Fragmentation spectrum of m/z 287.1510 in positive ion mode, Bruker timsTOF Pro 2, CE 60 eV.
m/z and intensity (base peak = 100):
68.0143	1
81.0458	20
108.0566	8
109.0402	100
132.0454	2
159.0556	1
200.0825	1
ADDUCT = [M+H]+
FORMULA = C15H18N4O2
SMILES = Cn1cnc(C(=O)N2CCN(c3ccccc3O)CC2)c1
